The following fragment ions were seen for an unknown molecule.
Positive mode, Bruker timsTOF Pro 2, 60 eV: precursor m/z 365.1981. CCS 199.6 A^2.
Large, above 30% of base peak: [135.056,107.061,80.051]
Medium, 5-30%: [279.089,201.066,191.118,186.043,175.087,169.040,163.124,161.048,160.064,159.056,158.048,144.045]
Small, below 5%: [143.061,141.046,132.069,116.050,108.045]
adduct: [M+H]+
neutral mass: 364.1899
fragments: 186.043 C10H6N2O2+; 169.040 C10H5N2O+; 160.064 C9H8N2O+; 135.056 C7H7N2O+; 107.061 C6H7N2+
formula: C21H24N4O2
rdbe: 12
smiles: COc1ccc2cc(NC(=O)c3cnn(CC(C)C)c3C3CC3)ccc2n1
